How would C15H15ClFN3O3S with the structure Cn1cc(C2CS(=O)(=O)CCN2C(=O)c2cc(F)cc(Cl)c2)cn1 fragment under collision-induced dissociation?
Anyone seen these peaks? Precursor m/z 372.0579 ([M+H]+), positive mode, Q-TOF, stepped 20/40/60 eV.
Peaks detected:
intense (over 30%) at m/z 372.059,156.985,128.991.
moderate (5 to 30%) at m/z 200.028,164.119,135.092,109.076,108.068,107.061,95.060.
faint (up to 5%) at m/z 296.101,171.022,108.984,83.060.
CCS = 188.4
